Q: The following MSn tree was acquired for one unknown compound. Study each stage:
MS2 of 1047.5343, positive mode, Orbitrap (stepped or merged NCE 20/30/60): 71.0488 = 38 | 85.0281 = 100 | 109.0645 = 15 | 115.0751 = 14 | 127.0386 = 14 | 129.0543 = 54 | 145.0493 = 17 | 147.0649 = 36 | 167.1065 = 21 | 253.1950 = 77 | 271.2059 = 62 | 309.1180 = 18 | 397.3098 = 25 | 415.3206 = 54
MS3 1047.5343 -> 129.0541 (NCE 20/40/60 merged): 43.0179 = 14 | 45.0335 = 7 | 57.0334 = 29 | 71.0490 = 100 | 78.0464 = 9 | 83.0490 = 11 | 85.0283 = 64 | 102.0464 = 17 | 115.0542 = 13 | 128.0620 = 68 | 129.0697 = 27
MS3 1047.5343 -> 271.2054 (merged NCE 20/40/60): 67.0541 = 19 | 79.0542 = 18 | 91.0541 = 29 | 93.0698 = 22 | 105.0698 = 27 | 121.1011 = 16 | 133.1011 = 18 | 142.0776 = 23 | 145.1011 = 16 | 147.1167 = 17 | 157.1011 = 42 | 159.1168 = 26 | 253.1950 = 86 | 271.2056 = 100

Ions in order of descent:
C51H83O22+ -(C45H74O19)-> C6H9O3+
- What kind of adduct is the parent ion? [M+H-H2O]+
- Which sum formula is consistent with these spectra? C51H84O23
- Canonical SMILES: CC(CCC1(O)OC2CC3C4CC=C5CC(OC6OC(CO)C(O)C(OC7OC(CO)C(O)C(O)C7O)C6OC6OC(C)C(O)C(O)C6O)CCC5(C)C4CCC3(C)C2C1C)COC1OC(CO)C(O)C(O)C1O
- Record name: Protogracillin
- Family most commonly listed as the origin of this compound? Dioscoreaceae
